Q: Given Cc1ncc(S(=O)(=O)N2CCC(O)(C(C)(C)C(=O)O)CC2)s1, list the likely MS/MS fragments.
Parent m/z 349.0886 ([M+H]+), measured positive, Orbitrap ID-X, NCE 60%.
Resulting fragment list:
dominant (30-100%): 161.9679, 98.0059, 100.0216
intermediate (5-30%): 190.9946, 99.0137, 58.9950, 80.0495, 82.0651, 122.0965, 261.0366, 56.9794, 107.0730, 124.1123
minor (0-5%): 56.0495, 42.0339, 83.0491
